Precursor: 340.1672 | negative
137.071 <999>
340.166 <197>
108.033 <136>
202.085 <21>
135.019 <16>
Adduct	[M-H]-
Neutral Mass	341.1739
Formula	C19H23N3O3
Groups	methoxy; urea; benzene ring; pyridine
Name	1-[cyclopropyl(4-methoxyphenyl)methyl]-3-(1-ethyl-6-oxo-1,6-dihydropyridin-3-yl)urea
Smiles	C(NC(=O)Nc1ccc(=O)n(CC)c1)(c1ccc(OC)cc1)C1CC1
Instrument	Bruker timsTOF Pro 2
Collision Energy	20 eV
Ccs	204.8
